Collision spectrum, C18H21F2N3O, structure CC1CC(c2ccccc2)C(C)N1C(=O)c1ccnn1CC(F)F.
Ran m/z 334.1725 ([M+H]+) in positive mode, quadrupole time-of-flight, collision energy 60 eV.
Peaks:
139.0308:100 (C6H4FN2O+); 117.0705:73; 115.0548:48; 159.0373:43 (C6H5F2N2O+); 91.0546:43 (C7H7+); 84.0246:18; 105.0703:15 (C8H9+); 119.0244:14 (C6H3N2O+); 129.0703:11 (C10H9+); 131.0858:9 (C10H11+); 111.0353:7 (C5H4FN2+); 112.0198:5; 77.0395:4; 103.0545:3 (C8H7+); 79.0545:3 (C6H7+); 95.0244:3 (C4H3N2O+).
